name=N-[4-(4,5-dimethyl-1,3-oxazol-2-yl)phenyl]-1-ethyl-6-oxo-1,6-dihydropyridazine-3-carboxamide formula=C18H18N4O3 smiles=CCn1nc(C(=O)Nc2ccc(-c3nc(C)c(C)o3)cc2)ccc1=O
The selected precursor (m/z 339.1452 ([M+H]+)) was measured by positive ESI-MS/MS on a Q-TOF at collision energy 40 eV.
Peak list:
- high, above 30% of base peak: 215.082 [C12H11N2O2+]
- mid, 5-30%: 146.024, 151.051 [C7H7N2O2+], 189.103 [C11H13N2O+], 190.089, 339.147 [C18H19N4O3+]
- low, below 5%: 95.014, 97.041 [C4H5N2O+], 123.020 [C5H3N2O2+], 187.087 [C11H11N2O+], 188.095 [C11H12N2O+], 269.104 [C14H13N4O2+], 293.105 [C16H13N4O2+], 311.115 [C16H15N4O3+]
